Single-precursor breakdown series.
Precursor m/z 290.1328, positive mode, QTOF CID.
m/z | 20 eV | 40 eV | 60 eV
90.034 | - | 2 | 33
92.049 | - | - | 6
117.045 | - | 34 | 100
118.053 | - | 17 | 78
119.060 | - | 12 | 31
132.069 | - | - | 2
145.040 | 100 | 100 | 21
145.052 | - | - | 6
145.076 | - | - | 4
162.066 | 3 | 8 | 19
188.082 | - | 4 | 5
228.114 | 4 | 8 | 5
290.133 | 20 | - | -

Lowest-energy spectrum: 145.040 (C8H5N2O+) on top. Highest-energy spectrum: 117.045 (C7H5N2+) on top.
{"adduct": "[M+H]+", "fragments": "162.066 C8H8N3O+, 145.040 C8H5N2O+, 119.060 C7H7N2+, 118.053 C7H6N2+, 117.045 C7H5N2+, 90.034 C6H4N+", "formula": "C15H19N3OS", "smiles": "CCSC1CCC(NC(=O)c2ccc3[nH]cnc3c2)C1"}
